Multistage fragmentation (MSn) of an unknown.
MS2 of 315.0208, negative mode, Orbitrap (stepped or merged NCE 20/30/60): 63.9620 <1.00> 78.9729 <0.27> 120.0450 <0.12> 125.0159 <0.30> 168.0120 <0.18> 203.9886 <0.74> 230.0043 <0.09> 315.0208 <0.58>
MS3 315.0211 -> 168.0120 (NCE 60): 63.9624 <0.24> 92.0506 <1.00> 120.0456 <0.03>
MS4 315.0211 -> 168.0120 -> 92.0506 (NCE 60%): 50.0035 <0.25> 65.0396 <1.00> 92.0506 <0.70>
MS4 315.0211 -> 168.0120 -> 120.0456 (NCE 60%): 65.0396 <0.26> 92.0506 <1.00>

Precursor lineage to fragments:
C12H12ClN2O4S- -(C5H6ClNO2)-> C7H6NO2S- -(OS)-> C7H6NO-
ADDUCT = [M-H]-
FORMULA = C12H13ClN2O4S
SMILES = CN1C(=O)CC(NS(=O)(=O)Cc2ccccc2Cl)C1=O
